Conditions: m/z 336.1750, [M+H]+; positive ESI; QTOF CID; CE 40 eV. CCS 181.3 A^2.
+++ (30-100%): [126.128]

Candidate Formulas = C12H20F3N7O (-1.3 ppm), C17H22F5N (+1.4 ppm), C17H25N3O2S (+2.9 ppm), C9H21F4N7O2 (-4.7 ppm), C14H29N3O2S2 (-7.1 ppm); 35 CHNOPSFCl formulas within 10 ppm
Formula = C17H25N3O2S
Fragments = 126.128 C8H16N+
Rdbe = 7
Smiles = C1CCCCCN(CC(=O)Nc2ccccc2SCC(N)=O)C1
